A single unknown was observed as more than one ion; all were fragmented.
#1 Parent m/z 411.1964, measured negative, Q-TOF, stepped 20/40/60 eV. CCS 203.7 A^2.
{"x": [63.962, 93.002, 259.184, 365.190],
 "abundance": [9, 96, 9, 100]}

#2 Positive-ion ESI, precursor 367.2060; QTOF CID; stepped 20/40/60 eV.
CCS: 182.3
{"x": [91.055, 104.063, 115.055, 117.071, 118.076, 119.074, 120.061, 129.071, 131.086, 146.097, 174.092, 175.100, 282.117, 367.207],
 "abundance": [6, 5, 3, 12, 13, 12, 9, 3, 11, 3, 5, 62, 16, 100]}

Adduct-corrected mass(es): 366.1982 from 411.1964 as [M+HCOO]-, 366.1987 from 367.2060 as [M+H]+.
State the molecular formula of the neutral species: C19H30N2O3S
Fragmentation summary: from the [M+HCOO]- precursor, 365.190 C19H29N2O3S-; 93.002 C2H5O2S-; 63.962 O2S-
What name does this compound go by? N-({4-[(piperidin-1-yl)methyl]phenyl}methyl)-2-(propane-1-sulfonyl)propanamide
Structure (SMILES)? CCCS(=O)(=O)C(C)C(=O)NCc1ccc(CN2CCCCC2)cc1
